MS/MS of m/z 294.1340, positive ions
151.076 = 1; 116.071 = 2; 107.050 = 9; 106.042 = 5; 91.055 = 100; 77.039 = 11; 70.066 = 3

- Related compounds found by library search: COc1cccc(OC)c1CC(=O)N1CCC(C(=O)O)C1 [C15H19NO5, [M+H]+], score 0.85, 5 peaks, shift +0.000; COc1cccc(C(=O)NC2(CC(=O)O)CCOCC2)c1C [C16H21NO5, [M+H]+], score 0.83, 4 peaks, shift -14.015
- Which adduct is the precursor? [M+H]+
- Give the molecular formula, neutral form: C15H19NO5
- Diagnostic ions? 91.055 = benzyl/tropylium, 77.039 = phenyl, 70.066 = pyrrolinium (proline/pyrrolidine immonium)
- Please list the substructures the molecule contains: carboxylic acid; amide; methoxy; benzene ring; pyrrolidine
- Best-matching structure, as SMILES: O(C)c1cccc(OC)c1CC(=O)N1CCCC1C(=O)O
- Instrument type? Bruker timsTOF Pro 2
- Energy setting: 60 eV
- Collision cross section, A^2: 162.7
